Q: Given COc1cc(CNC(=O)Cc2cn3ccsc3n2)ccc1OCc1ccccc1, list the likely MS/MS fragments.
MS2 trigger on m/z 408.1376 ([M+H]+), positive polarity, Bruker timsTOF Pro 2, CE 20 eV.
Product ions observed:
strong (>30%): 91.054 227.107
medium (5-30%): 195.081 408.138
weak (<5%): 194.039 272.086
Collision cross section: 204.0
